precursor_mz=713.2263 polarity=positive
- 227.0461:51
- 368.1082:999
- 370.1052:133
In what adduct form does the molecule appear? [2M+Na]+. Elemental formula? C14H23N3O3S2. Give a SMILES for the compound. C1CC(NC(=O)N(C)C(C)c2cccs2)CCN1S(C)(=O)=O. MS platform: Bruker timsTOF Pro 2. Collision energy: stepped 20/40/60 eV. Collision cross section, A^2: 246.3.
